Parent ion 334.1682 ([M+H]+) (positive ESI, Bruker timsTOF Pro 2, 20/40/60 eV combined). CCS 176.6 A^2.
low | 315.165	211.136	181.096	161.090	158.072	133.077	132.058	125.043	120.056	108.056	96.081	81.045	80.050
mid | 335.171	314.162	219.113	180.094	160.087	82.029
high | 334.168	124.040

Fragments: 314.162 C16H20N5O2+, 219.113 C12H15N2O2+, 180.094 C9H11FN3+, 160.087 C9H10N3+, 124.040 C6H6NO2+
Formula: C16H20FN5O2
Rdbe: 9
Smiles: Cc1noc(C)c1C(=O)N(C)CC1CC(F)CN1c1cccnn1
